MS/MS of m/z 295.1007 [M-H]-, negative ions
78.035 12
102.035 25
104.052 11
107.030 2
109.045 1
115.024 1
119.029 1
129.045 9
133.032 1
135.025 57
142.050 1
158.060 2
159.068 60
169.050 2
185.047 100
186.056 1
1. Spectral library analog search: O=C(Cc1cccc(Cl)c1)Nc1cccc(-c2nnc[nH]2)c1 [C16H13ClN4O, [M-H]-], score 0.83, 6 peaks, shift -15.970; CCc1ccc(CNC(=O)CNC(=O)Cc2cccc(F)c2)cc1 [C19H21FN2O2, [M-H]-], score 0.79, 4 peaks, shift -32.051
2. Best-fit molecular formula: C16H13FN4O
3. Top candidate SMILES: c1cc(F)ccc1CC(=O)Nc1cc(-c2ccncc2)n[nH]1
4. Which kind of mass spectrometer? Bruker timsTOF Pro 2
5. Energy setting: 60 eV
